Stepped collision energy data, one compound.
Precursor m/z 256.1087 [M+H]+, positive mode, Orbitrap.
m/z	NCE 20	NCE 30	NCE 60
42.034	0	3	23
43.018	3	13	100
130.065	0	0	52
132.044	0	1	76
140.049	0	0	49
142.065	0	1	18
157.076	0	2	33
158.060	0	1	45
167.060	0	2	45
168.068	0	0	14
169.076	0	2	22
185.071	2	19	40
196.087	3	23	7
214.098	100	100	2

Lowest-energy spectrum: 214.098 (C12H12N3O+) on top. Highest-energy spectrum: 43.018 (C2H3O+) on top.
Q: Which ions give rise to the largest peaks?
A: 214.098 C12H12N3O+, 196.087 C12H10N3+, 185.071 C11H9N2O+, 169.076 C11H9N2+, 168.068 C11H8N2+, 167.060 C11H7N2+, 158.060 C10H8NO+, 157.076 C10H9N2+
Q: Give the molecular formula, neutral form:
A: C14H13N3O2
Q: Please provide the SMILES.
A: c1cccc2c1C1(CN(C(C)=O)CC1C#N)C(=O)N2
